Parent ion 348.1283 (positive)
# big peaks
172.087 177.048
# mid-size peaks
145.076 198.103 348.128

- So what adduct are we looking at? [M+H]+
- Based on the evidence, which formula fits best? C19H17N5S
- Identify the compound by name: 2-[4-(1,2-benzothiazol-3-yl)piperazin-1-yl]quinoxaline
- Structure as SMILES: c1ccc2nc(N3CCN(c4nsc5ccccc45)CC3)cnc2c1
- Instrument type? Orbitrap ID-X
- CE: NCE 45
